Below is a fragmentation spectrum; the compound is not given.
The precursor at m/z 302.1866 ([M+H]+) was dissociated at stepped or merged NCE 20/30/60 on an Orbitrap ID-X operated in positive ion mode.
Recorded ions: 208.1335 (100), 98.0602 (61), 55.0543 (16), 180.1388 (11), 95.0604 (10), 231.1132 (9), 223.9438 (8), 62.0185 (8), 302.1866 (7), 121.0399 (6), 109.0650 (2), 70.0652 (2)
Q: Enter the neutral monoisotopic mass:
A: 301.1790
Q: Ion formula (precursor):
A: C17H24N3O2+
Q: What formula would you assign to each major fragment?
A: 208.1335 C12H18NO2+, 98.0602 C5H8NO+, 55.0543 C4H7+
Q: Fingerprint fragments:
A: 70.0652 = pyrrolinium (proline/pyrrolidine immonium)
Q: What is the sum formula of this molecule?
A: C17H23N3O2
Q: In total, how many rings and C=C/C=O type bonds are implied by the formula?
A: 8
Q: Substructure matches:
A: amide, pyridine, pyrrolidine
Q: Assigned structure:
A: C1CCCN1C(=O)C1CCCCC1C(=O)Nc1ccncc1
